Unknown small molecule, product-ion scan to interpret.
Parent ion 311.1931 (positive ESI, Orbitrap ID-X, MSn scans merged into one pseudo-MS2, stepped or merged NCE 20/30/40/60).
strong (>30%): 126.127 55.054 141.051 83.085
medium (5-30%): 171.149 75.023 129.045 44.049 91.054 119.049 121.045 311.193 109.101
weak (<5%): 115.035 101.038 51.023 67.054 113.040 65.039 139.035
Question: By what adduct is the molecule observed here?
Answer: [M+H]+
Question: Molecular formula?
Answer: C17H24F2N2O
Question: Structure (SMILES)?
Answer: CC(NC(=O)C(N)CC1CCCCC1)c1ccc(F)c(F)c1
